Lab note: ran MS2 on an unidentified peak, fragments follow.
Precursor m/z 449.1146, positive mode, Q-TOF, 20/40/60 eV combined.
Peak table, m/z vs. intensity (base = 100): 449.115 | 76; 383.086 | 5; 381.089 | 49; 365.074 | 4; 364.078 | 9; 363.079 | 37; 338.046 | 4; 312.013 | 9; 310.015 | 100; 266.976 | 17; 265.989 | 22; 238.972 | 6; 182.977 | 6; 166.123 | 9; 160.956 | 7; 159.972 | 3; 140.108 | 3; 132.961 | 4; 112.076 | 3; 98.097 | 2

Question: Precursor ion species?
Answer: [M+H]+
Question: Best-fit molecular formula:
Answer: C21H22Cl2N4O3
Question: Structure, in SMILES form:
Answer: CC1(C)CN(C(=O)C2CC2)CCN1C(=O)c1ccc(Oc2cccc(Cl)c2Cl)nn1
